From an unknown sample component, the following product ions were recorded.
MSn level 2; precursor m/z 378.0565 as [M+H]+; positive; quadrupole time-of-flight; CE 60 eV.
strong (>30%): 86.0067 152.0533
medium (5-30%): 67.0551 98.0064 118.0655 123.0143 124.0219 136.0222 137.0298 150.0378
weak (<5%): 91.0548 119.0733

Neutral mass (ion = [M+H]+): 378.0565 - 1.0073 = 377.0492 Da.
157 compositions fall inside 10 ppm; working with C14H14F3N3O2S2 (+3.4 ppm; RDBE 8).
Interpretation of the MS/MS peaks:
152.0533 C8H10NS+, loss of C6H5F3N2O2S
137.0298 C7H7NS+, loss of C7H8F3N2O2S
124.0219 C6H6NS+, loss of C8H9F3N2O2S
98.0064 C4H4NS+, loss of C10H11F3N2O2S
67.0551 C5H7+, loss of C9H8F3N3O2S2
Substructure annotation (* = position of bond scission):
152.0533 *C1(c2nccs2)CCCC1
67.0551 *C1(*)CCCC1
These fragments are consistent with N-[1-(1,3-thiazol-2-yl)cyclopentyl]-6-(trifluoromethyl)pyridine-3-sulfonamide, C14H14F3N3O2S2 (O=S(=O)(NC1(c2nccs2)CCCC1)c1ccc(C(F)(F)F)nc1).
